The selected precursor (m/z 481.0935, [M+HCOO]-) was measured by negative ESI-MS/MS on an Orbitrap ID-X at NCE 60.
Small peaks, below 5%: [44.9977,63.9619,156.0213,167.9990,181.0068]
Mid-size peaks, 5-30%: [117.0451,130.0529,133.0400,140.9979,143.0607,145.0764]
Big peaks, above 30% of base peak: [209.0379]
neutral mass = 436.0972
precursor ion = C20H22ClN4O6S-
fragments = 133.0400 C7H5N2O-; 130.0529 C8H6N2-; 117.0451 C7H5N2-
formula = C19H21ClN4O4S
rdbe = 11
groups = methoxy, aniline nitrogen, sulfonamide, urea, benzene ring, aryl chloride
smiles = COc1ccc(Cl)cc1NC(=O)NCCN1c2ccccc2N(C2CC2)S1(=O)=O
